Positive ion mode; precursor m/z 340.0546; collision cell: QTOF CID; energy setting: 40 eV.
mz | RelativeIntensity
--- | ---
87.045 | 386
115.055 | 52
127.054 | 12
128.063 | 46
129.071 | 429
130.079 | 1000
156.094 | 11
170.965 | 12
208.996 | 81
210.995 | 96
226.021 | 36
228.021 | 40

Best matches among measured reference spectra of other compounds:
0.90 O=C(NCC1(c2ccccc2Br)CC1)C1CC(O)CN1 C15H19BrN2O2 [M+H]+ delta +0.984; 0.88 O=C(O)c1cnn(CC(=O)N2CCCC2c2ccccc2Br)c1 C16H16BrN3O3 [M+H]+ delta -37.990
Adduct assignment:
[M+H]+
Elemental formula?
C15H18BrNO3
Enter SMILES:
O=C(C1COCCO1)N1CCCC1c1cccc(Br)c1
